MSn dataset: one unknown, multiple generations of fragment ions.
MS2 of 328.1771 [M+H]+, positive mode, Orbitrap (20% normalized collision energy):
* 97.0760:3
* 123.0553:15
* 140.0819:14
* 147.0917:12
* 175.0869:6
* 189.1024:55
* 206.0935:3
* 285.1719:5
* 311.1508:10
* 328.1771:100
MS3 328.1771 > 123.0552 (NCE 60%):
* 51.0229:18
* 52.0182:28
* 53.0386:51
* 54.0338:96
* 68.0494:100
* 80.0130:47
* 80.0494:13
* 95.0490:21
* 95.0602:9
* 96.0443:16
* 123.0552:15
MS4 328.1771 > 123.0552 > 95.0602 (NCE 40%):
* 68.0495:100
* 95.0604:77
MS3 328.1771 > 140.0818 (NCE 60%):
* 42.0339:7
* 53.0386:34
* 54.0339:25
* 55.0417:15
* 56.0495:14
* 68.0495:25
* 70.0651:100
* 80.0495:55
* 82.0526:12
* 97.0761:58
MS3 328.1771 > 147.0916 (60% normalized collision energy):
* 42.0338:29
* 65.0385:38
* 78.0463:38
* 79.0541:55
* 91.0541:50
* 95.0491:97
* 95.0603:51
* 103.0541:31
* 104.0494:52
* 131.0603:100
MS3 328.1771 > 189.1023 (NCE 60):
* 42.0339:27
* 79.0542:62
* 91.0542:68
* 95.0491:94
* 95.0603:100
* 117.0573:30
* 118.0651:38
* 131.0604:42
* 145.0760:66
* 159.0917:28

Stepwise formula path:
C17H22N5O2+ -(C11H15N3O)-> C6H7N2O+ -(CO)-> C5H7N2+
C17H22N5O2+ -(C11H12N2O)-> C6H10N3O+
C17H22N5O2+ -(C8H11N3O2)-> C9H11N2+
C17H22N5O2+ -(C6H9N3O)-> C11H13N2O+
Formula: C17H21N5O2
Smiles: Cn1nccc1C12CCC(C1)C2C(=O)NCCc1cnc(=O)[nH]c1
